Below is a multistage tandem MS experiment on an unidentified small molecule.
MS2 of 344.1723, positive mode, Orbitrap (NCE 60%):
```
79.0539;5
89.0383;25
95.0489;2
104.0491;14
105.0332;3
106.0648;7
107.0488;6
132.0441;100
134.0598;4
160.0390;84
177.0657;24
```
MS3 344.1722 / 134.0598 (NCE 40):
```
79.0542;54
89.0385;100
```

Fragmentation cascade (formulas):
C17H22N5O3+, minus C9H14N4O2 gives C8H8NO+
Which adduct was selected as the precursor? [M+H]+. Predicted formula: C17H21N5O3. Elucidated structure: Cc1noc(C2CCN(C(=O)c3ccc(CNC(N)=O)cc3)CC2)n1.
